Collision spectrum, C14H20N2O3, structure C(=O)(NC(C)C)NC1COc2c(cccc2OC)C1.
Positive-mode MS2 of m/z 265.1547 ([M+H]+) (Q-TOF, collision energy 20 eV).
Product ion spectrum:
265.156 850 | 223.107 24 | 180.103 599 | 163.076 1000 | 137.060 485 | 135.081 39 | 131.050 68 | 103.055 32
CCS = 162.8
